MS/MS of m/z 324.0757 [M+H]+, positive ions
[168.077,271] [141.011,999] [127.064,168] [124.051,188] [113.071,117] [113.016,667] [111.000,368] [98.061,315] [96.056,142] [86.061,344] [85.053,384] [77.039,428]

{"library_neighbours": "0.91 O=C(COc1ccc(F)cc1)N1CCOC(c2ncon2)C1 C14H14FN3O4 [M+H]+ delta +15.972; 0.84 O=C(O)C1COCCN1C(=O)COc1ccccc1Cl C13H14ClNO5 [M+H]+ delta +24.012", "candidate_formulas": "C10H21ClF2NO2PS (-0.9 ppm), C12H19ClFN3S2 (-2.7 ppm), C14H14ClN3O4 (+3.5 ppm), C9H19F2NO5S2 (+3.6 ppm), C11H15ClF5NO2 (-8.4 ppm); 79 CHNOPSFCl formulas within 10 ppm", "formula": "C14H14ClN3O4", "fragments": "141.011 C7H6ClO+; 113.016 C6H6Cl+; 111.000 C6H4Cl+; 85.053 C4H7NO+; 77.039 C6H5+", "smiles": "O(CC(=O)N1CCOC(c2ncon2)C1)c1ccccc1Cl", "instrument": "Bruker timsTOF Pro 2", "collision_energy": "40 eV", "ccs": "168.2"}
